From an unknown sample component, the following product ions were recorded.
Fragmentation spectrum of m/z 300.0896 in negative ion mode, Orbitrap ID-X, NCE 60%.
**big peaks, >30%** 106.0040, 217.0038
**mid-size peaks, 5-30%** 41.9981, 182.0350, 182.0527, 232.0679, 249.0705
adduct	[M-H]-
formula	C16H16ClN3O
smiles	N#Cc1nc(-c2ccccc2Cl)oc1NC1CCCCC1
name	2-(2-chlorophenyl)-5-(cyclohexylamino)-1,3-oxazole-4-carbonitrile
